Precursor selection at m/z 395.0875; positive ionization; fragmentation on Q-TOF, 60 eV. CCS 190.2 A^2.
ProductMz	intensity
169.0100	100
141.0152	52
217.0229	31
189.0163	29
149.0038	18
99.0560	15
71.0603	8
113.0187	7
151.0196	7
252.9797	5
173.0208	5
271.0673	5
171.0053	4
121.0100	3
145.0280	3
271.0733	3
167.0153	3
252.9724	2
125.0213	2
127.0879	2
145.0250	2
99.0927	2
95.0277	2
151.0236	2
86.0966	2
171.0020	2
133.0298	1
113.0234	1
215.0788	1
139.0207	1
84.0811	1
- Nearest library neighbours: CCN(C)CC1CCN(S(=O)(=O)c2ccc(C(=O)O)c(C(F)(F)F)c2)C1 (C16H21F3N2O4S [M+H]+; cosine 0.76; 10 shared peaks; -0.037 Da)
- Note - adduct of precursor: [M+H]+
- Which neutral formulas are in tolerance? C15H17F3N2O5S (-2.0 ppm), C15H20ClF5O2S (+2.4 ppm), C13H22F3O6PS (-6.2 ppm); 208 CHNOPSFCl formulas within 10 ppm
- Determine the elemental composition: C15H17F3N2O5S
- Major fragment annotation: 252.9797 C8H4F3O4S+, 189.0163 C8H4F3O2+, 173.0208 C8H4F3O+, 169.0100 C8H3F2O2+, 149.0038 C8H2FO2+, 141.0152 C7H3F2O+, 99.0560 C4H7N2O+, 71.0603 C3H7N2+
- Inferred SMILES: CC(C)N1CCN(S(=O)(=O)c2ccc(C(=O)O)c(C(F)(F)F)c2)CC1=O
